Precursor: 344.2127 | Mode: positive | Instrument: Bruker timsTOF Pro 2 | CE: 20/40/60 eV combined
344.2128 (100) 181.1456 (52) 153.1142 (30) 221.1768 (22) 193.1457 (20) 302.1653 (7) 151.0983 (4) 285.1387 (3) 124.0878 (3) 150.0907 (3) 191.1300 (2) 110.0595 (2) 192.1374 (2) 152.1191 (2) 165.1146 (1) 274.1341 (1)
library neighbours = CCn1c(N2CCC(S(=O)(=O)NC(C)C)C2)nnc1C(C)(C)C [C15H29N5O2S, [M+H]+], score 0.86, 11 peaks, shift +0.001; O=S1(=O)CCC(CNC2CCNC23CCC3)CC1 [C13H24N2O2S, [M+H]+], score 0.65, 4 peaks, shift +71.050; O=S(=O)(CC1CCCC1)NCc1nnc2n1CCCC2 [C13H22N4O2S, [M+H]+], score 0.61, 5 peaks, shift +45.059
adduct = [M+H]+
formula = C15H29N5O2S
fragments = 302.1653 C12H24N5O2S+, 285.1387 C12H21N4O2S+, 221.1768 C12H21N4+, 193.1457 C10H17N4+, 181.1456 C9H17N4+, 153.1142 C7H13N4+, 151.0983 C7H11N4+
groups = sulfonamide; pyrrolidine
name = 1-(5-butyl-4-ethyl-4H-1,2,4-triazol-3-yl)-N-(propan-2-yl)pyrrolidine-3-sulfonamide
smiles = C(C)(C)NS(=O)(=O)C1CCN(c2nnc(CCCC)n2CC)C1
